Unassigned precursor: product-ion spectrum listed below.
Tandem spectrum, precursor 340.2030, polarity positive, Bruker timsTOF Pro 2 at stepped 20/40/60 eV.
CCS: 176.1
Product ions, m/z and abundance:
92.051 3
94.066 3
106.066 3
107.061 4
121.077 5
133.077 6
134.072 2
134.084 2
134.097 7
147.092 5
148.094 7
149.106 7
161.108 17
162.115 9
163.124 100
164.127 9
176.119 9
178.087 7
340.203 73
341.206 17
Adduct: [M+H]+
Neutral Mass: 339.1947
Formula: C20H25N3O2
Smiles: COc1ccc2c(c1)OCCC2NCc1ccc(N2CCCC2)nc1
